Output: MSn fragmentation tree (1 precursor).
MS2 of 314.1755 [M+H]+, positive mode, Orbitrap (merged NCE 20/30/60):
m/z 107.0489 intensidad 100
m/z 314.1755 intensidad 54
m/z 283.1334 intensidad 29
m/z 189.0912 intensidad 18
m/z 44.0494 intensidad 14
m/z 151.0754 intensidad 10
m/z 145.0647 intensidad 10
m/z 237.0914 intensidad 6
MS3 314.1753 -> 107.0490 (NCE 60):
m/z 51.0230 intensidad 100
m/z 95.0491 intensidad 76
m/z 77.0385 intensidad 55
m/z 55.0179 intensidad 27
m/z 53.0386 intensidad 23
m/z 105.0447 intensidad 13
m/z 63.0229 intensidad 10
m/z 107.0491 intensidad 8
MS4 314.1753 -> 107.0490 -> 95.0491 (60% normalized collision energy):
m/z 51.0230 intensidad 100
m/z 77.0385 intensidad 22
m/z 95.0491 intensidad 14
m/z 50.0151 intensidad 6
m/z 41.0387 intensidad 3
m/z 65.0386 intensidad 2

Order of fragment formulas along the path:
C19H24NO3+ -(C12H17NO2)-> C7H7O+ -(C)-> C6H7O+
1. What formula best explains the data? C19H23NO3
2. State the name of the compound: Armepavine
3. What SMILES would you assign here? COc1cc2c(cc1OC)C(Cc1ccc(O)cc1)N(C)CC2
4. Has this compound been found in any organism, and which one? Nelumbo nucifera, Berberis integerrima, among others
